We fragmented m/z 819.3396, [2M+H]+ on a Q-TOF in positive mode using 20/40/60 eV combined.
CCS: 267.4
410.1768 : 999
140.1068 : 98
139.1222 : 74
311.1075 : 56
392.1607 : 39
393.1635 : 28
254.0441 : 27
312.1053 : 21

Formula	C19H27N3O5S
Smiles	CC(CNC(=O)c1ccc(S(=O)(=O)CC(=O)N(C)C)cc1)N1CCCCC1=O
